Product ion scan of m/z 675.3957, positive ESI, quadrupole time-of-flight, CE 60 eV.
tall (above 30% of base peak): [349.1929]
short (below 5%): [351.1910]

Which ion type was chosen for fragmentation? [2M+Na]+. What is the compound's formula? C17H30N2O2S.
